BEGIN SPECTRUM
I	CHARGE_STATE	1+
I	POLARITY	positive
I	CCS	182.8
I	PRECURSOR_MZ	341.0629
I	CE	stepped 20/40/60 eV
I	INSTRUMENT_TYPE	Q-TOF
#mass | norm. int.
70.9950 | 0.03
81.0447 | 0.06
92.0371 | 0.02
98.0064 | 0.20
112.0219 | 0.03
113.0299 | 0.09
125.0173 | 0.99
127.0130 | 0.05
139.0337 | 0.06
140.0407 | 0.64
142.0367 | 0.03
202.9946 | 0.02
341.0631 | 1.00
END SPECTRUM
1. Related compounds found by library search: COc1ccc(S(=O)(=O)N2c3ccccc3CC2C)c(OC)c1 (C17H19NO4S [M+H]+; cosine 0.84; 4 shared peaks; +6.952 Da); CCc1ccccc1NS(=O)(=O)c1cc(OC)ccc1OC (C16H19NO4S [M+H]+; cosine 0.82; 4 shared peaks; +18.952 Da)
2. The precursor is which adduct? [M+H]+
3. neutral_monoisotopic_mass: 340.0551
4. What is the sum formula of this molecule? C14H16N2O4S2
5. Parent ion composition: C14H17N2O4S2+
6. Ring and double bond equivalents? 8
7. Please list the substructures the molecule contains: methoxy, sulfonamide, thioether, benzene ring, pyridine
8. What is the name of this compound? 3,4-dimethoxy-N-[6-(methylsulfanyl)pyridin-3-yl]benzene-1-sulfonamide
9. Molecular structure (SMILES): COc1ccc(S(=O)(=O)Nc2ccc(SC)nc2)cc1OC
